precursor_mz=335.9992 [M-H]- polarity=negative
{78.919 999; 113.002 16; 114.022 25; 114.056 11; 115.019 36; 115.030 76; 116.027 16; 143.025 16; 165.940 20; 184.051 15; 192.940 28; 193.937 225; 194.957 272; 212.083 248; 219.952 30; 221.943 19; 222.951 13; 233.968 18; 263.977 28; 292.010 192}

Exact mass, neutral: 337.0062. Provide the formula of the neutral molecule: C13H12BrN3O3. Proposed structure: O=C(O)C1CCCN1C(=O)c1n[nH]c2ccc(Br)cc12. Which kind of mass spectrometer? Bruker timsTOF Pro 2. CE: 60 eV. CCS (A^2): 164.9.
